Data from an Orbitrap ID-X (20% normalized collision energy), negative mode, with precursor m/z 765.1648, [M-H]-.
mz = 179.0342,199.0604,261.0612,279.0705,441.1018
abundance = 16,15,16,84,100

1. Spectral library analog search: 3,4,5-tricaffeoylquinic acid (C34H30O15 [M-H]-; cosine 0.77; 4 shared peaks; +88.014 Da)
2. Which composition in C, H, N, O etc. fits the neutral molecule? C37H34O18
3. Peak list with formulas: 441.1018 C19H21O12-; 199.0604 C9H11O5-; 179.0342 C9H7O4-
4. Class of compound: Carboxylic acids and derivatives / Hexacarboxylic acids and derivatives
5. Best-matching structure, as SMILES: CC(C)C(=O)OC(C(=O)O)C(OC(=O)C=Cc1ccc(O)c(O)c1)C(OC(=O)C=Cc1ccc(O)c(O)c1)C(OC(=O)C=Cc1ccc(O)c(O)c1)C(=O)O
